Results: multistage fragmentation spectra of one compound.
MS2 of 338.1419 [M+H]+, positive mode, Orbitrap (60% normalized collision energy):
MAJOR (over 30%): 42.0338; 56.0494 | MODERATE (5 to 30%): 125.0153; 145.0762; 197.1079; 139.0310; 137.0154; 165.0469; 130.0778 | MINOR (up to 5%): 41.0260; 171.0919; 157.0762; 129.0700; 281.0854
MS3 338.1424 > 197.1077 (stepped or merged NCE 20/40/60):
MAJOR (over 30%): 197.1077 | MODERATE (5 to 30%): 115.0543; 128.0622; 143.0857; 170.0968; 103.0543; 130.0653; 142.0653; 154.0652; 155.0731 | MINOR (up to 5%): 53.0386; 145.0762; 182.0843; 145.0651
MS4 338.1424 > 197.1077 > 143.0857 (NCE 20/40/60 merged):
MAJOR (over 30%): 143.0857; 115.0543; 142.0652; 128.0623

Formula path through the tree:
C20H21ClN3+ -(C7H8ClN)-> C13H13N2+ -(C2H2N2)-> C11H11+
Question: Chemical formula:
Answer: C20H20ClN3
Question: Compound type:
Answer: Benzene and substituted derivatives / Diphenylmethanes
Question: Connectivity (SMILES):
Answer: Clc1ccc(C2(c3ccc(-c4cn[nH]c4)cc3)CCNCC2)cc1
